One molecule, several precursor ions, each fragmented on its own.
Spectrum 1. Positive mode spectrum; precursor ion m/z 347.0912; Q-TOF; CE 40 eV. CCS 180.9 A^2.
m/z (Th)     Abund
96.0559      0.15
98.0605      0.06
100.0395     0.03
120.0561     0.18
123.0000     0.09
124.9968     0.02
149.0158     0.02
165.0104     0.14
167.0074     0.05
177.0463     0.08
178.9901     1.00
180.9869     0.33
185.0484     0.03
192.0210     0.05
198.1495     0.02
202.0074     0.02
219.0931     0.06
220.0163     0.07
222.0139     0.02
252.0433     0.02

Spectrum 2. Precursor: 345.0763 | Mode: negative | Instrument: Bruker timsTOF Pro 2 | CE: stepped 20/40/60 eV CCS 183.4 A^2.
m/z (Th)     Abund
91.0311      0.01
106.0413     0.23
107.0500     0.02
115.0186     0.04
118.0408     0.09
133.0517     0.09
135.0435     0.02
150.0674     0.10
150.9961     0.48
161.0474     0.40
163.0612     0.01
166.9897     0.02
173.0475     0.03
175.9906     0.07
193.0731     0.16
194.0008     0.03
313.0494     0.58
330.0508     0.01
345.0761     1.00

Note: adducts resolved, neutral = 346.0839 from 347.0912 as [M+H]+, 346.0836 from 345.0763 as [M-H]-.
- Provide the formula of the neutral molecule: C16H15ClN4O3
- Exercise: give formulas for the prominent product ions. from the [M+H]+ precursor, 220.0163 C11H7ClNO2+, 178.9901 C9H4ClO2+, 123.0000 C7H4Cl+, 120.0561 C6H6N3+, 96.0559 C4H6N3+
- Give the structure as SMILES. COC1CC(c2ncn[nH]2)N(C(=O)c2cc3cc(Cl)ccc3o2)C1
